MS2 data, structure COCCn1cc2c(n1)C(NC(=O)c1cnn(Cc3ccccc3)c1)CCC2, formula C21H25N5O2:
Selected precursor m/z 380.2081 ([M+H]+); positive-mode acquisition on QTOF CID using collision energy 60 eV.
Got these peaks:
121.0764 Th, 999 [C7H9N2+]
147.0920 Th, 837 [C9H11N2+]
179.1181 Th, 712 [C10H15N2O+]
94.0656 Th, 321
120.0811 Th, 218 [C8H10N+]
77.0391 Th, 212 [C6H5+]
132.0687 Th, 212 [C8H8N2+]
106.0656 Th, 201 [C7H8N+]
91.0546 Th, 181 [C7H7+]
119.0625 Th, 172 [C7H7N2+]
79.0547 Th, 152 [C6H7+]
145.0766 Th, 111 [C9H9N2+]
Ion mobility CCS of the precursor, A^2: 198.7
